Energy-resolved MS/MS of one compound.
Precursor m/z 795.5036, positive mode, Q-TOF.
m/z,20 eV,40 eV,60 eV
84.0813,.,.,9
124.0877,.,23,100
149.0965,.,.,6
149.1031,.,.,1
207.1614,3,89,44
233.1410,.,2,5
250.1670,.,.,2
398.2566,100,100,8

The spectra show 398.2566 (C22H32N5O2+) as the strongest signal at low energy, with 124.0877 (C6H10N3+) taking its place at high energy.
Q: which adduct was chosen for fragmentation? [2M+H]+. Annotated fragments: 398.2566 C22H32N5O2+; 207.1614 C11H19N4+; 124.0877 C6H10N3+. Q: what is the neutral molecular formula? C22H31N5O2. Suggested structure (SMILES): CCOc1cc(C)ccc1CNC(=O)N1CCCCC1c1nnc2n1CCCC2.
